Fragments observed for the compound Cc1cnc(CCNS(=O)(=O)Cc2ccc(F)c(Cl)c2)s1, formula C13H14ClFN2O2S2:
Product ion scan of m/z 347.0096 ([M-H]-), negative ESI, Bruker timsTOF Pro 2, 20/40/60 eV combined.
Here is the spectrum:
strong (>30%): 112.0220 221.9794 347.0091
medium (5-30%): 78.9722 91.9802 110.0060 143.0068 206.9690 233.9803
weak (<5%): 204.0024
CCS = 194.0
